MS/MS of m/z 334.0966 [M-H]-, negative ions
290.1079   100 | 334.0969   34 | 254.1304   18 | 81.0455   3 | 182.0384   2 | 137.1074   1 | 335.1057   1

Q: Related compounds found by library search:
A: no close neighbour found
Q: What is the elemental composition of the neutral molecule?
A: C16H18ClN3O3
Q: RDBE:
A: 9
Q: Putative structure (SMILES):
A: Cc1c(C(=O)Nc2ccc(Cl)c(C(=O)O)c2)cnn1C(C)(C)C
Q: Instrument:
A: Bruker timsTOF Pro 2
Q: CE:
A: stepped 20/40/60 eV
Q: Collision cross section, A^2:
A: 178.7
